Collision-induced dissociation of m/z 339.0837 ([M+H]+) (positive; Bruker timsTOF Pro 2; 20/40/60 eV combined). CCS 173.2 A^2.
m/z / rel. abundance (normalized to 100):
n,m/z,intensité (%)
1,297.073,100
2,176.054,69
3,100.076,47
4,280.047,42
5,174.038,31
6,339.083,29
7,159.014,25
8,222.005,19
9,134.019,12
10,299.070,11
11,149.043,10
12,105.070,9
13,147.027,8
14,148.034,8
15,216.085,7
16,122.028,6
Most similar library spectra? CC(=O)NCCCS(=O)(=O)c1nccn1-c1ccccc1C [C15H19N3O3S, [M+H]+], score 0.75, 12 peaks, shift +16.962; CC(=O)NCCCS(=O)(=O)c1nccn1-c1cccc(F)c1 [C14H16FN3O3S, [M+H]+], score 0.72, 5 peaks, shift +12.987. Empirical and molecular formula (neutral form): C15H18N2O3S2. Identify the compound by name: N-(3-{[4-(4-methylphenyl)-1,3-thiazol-2-yl]sulfonyl}propyl)acetamide. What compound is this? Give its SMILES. CC(=O)NCCCS(=O)(=O)c1nc(-c2ccc(C)cc2)cs1.
